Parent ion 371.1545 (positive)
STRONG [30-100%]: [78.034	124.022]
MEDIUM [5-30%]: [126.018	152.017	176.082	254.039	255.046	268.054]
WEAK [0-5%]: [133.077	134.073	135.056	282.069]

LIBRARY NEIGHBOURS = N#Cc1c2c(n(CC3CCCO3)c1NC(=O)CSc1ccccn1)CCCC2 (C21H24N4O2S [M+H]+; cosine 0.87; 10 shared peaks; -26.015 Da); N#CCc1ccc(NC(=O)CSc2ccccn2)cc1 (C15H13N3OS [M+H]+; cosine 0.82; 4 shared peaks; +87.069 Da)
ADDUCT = [M+H]+
FORMULA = C19H22N4O2S
SMILES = Cc1c(C#N)c(NC(=O)CSc2ccccn2)n(CC2CCCO2)c1C
NAME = N-{3-cyano-4,5-dimethyl-1-[(oxolan-2-yl)methyl]-1H-pyrrol-2-yl}-2-(pyridin-2-ylsulfanyl)acetamide
INSTRUMENT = Bruker timsTOF Pro 2
COLLISION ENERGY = 60 eV
CCS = 188.8
